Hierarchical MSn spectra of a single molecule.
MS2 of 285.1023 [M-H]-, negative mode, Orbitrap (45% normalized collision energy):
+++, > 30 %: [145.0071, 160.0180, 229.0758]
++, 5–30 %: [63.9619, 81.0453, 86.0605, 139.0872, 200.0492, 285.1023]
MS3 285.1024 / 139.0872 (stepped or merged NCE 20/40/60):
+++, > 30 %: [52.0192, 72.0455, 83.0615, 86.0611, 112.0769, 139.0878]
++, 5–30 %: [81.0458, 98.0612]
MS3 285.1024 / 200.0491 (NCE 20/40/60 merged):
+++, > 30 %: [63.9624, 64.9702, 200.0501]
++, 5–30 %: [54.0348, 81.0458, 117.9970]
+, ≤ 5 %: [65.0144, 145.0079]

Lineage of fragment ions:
C11H17N4O3S-, minus C4H6N2O2S gives C7H11N2O-
C11H17N4O3S-, minus C4H7NO gives C7H10N3O2S-
So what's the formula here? C11H18N4O3S
Give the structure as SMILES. CCC(=O)N1CCC(NS(=O)(=O)c2ccnn2C)C1
